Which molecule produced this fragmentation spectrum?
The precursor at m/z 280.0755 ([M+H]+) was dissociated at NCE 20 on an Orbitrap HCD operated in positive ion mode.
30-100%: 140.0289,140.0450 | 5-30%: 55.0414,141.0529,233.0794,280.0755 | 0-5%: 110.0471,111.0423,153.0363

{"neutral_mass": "279.0678", "precursor_ion": "C12H14N3O3S+", "fragments": "233.0794 C11H11N3O3+, 141.0529 C5H7N3O2+, 140.0450 C5H6N3O2+, 140.0289 C7H8OS+, 111.0423 C4H5N3O+", "formula": "C12H13N3O3S", "rdbe": "8", "class": "Organoheterocyclic compounds > Azoles > Imidazoles", "groups": "nitro; thioether; benzene ring; imidazole", "name": "Fexinidazole", "smiles": "CSc1ccc(OCc2ncc([N+](=O)[O-])n2C)cc1"}
